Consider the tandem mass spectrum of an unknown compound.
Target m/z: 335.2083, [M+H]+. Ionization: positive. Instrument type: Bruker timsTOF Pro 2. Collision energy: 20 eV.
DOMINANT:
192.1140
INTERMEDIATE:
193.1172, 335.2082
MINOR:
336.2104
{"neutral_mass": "334.2005", "precursor_ion": "C17H27N4O3+", "fragments": "192.1140 C10H14N3O+", "formula": "C17H26N4O3", "rdbe": "7", "groups": "carboxylic acid; urea; piperidine; imidazole", "smiles": "Cc1cn2c(n1)C(CNC(=O)N1CC(C)CC(C(=O)O)C1)CCC2", "name": "5-methyl-1-[({2-methyl-5H,6H,7H,8H-imidazo[1,2-a]pyridin-8-yl}methyl)carbamoyl]piperidine-3-carboxylic acid"}
